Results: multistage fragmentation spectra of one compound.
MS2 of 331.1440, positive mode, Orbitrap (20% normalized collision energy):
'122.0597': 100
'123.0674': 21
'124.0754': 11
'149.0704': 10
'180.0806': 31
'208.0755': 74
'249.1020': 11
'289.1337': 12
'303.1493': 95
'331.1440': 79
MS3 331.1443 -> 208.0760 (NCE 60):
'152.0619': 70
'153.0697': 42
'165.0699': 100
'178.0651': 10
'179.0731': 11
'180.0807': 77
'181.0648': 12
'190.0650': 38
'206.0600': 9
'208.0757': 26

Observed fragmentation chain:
C21H19N2O2+ -(C7H9NO)-> C14H10NO+
ADDUCT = [M+H-H2O]+
FORMULA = C21H20N2O3
SMILES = CC(=NNC(=O)C(O)(c1ccccc1)c1ccccc1)c1ccc(C)o1
